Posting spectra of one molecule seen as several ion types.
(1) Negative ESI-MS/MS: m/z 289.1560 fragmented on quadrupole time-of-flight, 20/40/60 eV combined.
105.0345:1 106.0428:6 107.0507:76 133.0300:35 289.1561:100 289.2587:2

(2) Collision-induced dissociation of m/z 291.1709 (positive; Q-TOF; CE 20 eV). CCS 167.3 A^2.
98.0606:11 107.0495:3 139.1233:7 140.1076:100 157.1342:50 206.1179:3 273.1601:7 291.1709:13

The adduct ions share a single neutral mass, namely 290.1633 from 289.1560 as [M-H]-, 290.1636 from 291.1709 as [M+H]+.
FORMULA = C16H22N2O3
FRAGMENTS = from the [M+H]+ precursor, 273.1601 C16H21N2O2+; 157.1342 C8H17N2O+; 140.1076 C8H14NO+; 139.1233 C8H15N2+; 98.0606 C5H8NO+
SMILES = CC(CCN1CCCC1=O)NC(=O)Cc1ccccc1O
